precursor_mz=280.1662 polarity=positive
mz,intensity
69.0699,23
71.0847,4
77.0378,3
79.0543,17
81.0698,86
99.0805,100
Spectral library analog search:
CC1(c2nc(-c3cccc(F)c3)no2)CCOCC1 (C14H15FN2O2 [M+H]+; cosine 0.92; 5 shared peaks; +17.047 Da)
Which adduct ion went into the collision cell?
[M+H]+
State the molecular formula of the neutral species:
C14H21N3O3
Looking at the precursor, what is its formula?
C14H22N3O3+
Can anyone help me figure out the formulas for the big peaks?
99.0805 C6H11O+, 81.0698 C6H9+, 79.0543 C6H7+, 77.0378 C6H5+, 71.0847 C5H11+, 69.0699 C5H9+
Structural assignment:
C1CC1c1nc(CN(C)C(=O)C2(C)CCOCC2)no1
Instrument:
Bruker timsTOF Pro 2
CE:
40 eV
CCS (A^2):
160.3
